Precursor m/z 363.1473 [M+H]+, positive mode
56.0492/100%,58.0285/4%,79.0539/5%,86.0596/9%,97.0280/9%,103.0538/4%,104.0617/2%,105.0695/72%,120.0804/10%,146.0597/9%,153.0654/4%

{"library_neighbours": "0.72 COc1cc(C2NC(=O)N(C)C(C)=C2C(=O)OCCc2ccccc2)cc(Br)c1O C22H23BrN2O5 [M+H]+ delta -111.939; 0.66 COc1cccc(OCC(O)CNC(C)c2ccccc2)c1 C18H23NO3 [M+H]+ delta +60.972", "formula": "C17H22N4O3S", "fragments": "120.0804 C8H10N+, 105.0695 C8H9+, 56.0492 C3H6N+", "smiles": "C1(c2nc(C)no2)OCCC1NC(=O)NCc1cccc(CSC)c1", "instrument": "Orbitrap ID-X", "collision_energy": "NCE 60"}
